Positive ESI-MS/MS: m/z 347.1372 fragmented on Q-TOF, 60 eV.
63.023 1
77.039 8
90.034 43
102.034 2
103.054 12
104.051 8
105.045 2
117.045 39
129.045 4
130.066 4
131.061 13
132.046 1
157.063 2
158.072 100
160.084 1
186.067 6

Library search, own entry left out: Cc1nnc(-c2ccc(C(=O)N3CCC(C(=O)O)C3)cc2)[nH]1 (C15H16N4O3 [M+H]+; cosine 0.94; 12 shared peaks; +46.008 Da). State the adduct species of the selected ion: [M+H]+. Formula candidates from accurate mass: C17H14N8O (+2.5 ppm), C11H24F2N4O2S2 (-2.7 ppm), C19H20F2N2S (-4.6 ppm), C10H21ClF2N6O3 (-9.4 ppm); 75 CHNOPSFCl formulas within 10 ppm. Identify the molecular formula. C17H14N8O. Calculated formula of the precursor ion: C17H15N8O+. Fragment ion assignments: 186.067 C10H8N3O+, 158.072 C9H8N3+, 129.045 C8H5N2+, 104.051 C7H6N+, 90.034 C6H4N+, 77.039 C6H5+. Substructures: amide, benzene ring. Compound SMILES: Cc1nc(-c2cccc(C(=O)Nc3cccc(-c4nnn[nH]4)c3)c2)n[nH]1.
